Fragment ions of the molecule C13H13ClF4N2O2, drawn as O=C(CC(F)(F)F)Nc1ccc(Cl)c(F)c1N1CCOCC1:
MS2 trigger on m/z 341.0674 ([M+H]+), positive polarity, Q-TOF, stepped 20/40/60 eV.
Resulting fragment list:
**> 30 %** 341.0674
**5–30 %** 111.0055,137.0509,145.0095,159.0125,171.0126,184.0200,187.0427,204.0496,209.0289,210.0358,239.0188,240.0466,259.0248,279.0311
CCS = 163.4
